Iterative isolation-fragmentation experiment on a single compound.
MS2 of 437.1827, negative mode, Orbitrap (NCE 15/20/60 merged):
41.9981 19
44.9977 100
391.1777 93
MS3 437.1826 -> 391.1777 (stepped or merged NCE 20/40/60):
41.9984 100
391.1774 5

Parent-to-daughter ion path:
C23H25N4O5- -(CH2O2)-> C22H23N4O3-
- Ionized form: [M+HCOO]-
- What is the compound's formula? C22H24N4O3
- Putative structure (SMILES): CN(Cc1ccc(C(=O)NC2CC2)cc1)C(=O)c1cccc(N2CCNC2=O)c1
